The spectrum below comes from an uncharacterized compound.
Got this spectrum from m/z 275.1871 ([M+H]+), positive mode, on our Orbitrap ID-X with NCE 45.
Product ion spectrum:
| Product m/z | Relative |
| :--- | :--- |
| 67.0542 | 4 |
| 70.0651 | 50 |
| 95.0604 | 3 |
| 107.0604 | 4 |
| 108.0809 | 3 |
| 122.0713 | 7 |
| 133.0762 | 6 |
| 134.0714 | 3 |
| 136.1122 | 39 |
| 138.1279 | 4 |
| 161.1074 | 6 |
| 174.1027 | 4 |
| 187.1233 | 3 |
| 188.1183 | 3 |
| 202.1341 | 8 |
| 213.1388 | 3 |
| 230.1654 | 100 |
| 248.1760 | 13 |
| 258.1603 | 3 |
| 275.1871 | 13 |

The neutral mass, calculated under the [M+H]+ assumption, is 275.1871 - 1.0073 = 274.1798 Da.
My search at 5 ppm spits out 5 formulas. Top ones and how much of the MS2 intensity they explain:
C15H22N4O +1.7 ppm, 100%
C12H23FN4O2 -2.5 ppm, 39%
C13H27N2O2P -4.3 ppm, 39%
C14H27ClN2O -5.0 ppm, 22%
Preferred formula C15H22N4O -- +1.7 ppm, RDBE 7, strongest fragment support.
Consistent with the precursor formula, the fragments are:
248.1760 C14H22N3O+, loss of hydrogen cyanide (CHN)
230.1654 C14H20N3+, loss of formamide (or NH3 + CO) (CH3NO)
202.1341 C12H16N3+, loss of C3H7NO
136.1122 C9H14N+, loss of C6H9N3O
70.0651 C4H8N+, loss of C11H15N3O; pyrrolinium (proline/pyrrolidine immonium)
Pieces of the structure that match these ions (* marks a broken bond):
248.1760 *CCC(*)C1CCN(c2ccnc(C(N)=O)c2)CC1
230.1654 *c1cc(N2CCC(C3CCCN3)CC2)ccn1
136.1122 *CCC(CC*)C1CCCN1
70.0651 *C1CCCN1
ID: NC(=O)c1cc(N2CCC(C3CCCN3)CC2)ccn1  FORMULA: C15H22N4O
Stereo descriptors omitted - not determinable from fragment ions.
